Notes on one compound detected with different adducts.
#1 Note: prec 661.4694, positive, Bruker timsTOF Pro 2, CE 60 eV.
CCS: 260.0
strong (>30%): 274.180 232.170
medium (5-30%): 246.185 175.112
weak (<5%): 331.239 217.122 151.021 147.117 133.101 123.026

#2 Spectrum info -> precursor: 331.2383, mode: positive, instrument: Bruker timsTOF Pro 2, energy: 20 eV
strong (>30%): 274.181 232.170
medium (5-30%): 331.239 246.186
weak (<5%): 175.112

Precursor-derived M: 330.2311 from 661.4694 as [2M+H]+; 330.2310 from 331.2383 as [M+H]+.
1. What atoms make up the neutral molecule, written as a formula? C20H30N2O2
2. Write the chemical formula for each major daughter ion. from the [2M+H]+ precursor, 274.180 C17H24NO2+, 246.185 C16H24NO+, 232.170 C15H22NO+, 175.112 C12H15O+
3. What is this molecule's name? N-cyclopropyl-2-{3-[(cyclopropylcarbamoyl)methyl]adamantan-1-yl}acetamide
4. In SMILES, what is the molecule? O=C(CC12CC3CC(C1)CC(CC(=O)NC1CC1)(C3)C2)NC1CC1
